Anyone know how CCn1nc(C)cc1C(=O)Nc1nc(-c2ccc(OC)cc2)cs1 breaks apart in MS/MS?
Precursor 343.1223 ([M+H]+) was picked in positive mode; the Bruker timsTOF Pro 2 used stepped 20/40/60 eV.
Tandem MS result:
```text
83.061   13%
109.040   76%
111.092   26%
121.066   4%
137.072   42%
150.014   11%
164.033   2%
165.038   3%
175.009   3%
190.020   7%
207.059   10%
218.015   11%
233.039   43%
235.037   4%
315.091   5%
343.124   100%
```
CCS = 188.1
